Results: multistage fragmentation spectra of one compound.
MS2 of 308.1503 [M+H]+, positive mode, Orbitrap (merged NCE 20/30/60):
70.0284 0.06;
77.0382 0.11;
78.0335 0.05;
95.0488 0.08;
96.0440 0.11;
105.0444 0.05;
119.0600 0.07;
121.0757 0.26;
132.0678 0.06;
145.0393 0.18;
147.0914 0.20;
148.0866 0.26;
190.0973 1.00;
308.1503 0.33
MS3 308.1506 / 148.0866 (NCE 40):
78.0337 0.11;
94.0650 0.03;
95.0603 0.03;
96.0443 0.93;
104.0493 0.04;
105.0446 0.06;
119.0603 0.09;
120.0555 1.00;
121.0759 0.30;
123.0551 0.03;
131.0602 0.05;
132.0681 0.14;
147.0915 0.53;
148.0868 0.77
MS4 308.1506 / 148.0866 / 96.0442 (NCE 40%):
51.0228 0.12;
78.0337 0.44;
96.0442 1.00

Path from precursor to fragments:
C17H18N5O+, minus C9H8N2O gives C8H10N3+
{"formula": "C17H17N5O", "name": "1-(3-PHENYL-1,2,4-OXADIAZOL-5-YL)-4-(PYRIDIN-2-YL)PIPERAZINE", "smiles": "c1cccc(-c2noc(N3CCN(c4ccccn4)CC3)n2)c1"}
